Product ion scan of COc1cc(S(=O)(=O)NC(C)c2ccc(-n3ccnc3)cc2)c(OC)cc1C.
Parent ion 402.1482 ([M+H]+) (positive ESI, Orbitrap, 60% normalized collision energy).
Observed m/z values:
Peak m/z,Rel. Int.,ion
186.1027,100.0,C11H12N3+
172.0870,57.0,C10H10N3+
144.0682,11.5,C9H8N2+
171.0919,7.6,C11H11N2+
372.1017,5.9,C18H18N3O4S+
145.0760,5.5,C9H9N2+
